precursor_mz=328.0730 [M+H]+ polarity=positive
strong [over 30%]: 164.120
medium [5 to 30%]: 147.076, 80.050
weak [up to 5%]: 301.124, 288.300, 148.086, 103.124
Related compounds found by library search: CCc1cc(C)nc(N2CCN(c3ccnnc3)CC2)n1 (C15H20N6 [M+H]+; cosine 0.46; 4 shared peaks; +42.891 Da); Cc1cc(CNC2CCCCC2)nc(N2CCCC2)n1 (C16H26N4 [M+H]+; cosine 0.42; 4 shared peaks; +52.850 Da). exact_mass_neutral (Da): 327.0654. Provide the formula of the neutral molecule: C13H15Cl2N5O. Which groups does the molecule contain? amide, benzene ring, aryl chloride. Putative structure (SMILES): CN(C(=O)c1nnn(C(C)(C)C)n1)c1c(Cl)cccc1Cl. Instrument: Bruker timsTOF Pro 2. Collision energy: 60 eV. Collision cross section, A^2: 184.5.
